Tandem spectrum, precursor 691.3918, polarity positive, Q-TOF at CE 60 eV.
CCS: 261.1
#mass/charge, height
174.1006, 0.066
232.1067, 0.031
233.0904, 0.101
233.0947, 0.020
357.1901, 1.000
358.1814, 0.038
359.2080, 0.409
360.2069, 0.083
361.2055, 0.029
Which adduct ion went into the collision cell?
[2M+Na]+
What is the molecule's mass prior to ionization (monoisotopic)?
334.2005
Neutral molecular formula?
C17H26N4O3
Precursor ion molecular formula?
C34H52N8NaO6+
Which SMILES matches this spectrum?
C(N)(=O)C1(N(C)C(=O)c2nn(C)c3c2CC(C)OC3C)CCCC1
